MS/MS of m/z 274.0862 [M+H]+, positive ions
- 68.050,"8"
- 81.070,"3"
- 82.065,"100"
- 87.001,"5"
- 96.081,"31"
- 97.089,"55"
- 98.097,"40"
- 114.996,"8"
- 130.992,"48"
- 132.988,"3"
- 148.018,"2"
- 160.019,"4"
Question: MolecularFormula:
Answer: C10H15N3O4S
Question: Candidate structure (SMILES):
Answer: CCC1(C(=O)O)CCN(S(=O)(=O)c2cnc[nH]2)C1
Question: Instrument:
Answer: Bruker timsTOF Pro 2
Question: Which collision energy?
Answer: 40 eV
Question: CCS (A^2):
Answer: 158.2
